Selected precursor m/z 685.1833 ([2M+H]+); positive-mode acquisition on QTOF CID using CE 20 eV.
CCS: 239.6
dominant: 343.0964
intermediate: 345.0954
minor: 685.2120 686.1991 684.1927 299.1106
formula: C14H18N2O6S
rdbe: 7
